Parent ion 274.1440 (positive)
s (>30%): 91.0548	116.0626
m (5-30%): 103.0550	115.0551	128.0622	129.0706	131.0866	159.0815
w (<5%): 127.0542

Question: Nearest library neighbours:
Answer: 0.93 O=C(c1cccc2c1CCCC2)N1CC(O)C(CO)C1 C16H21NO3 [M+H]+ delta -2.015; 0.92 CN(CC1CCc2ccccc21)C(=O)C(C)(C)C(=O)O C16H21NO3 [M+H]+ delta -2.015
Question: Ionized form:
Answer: [M+H]+
Question: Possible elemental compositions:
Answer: C16H19NO3 (+0.8 ppm), C9H19N7OS (-1.7 ppm), C13H20FNO4 (-3.3 ppm); 14 CHNOPSFCl formulas within 10 ppm
Question: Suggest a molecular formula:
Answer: C16H19NO3
Question: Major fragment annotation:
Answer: 159.0815 C11H11O+, 131.0866 C10H11+, 129.0706 C10H9+, 128.0622 C10H8+, 116.0626 C9H8+, 115.0551 C9H7+, 103.0550 C8H7+, 91.0548 C7H7+
Question: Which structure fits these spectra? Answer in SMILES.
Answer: O=C(O)C1CCN(C(=O)c2ccc3c(c2)CCCC3)C1
Question: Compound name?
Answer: 1-(5,6,7,8-tetrahydronaphthalene-2-carbonyl)pyrrolidine-3-carboxylic acid
Question: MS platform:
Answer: Bruker timsTOF Pro 2
Question: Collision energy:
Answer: 60 eV
Question: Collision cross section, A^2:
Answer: 166.8
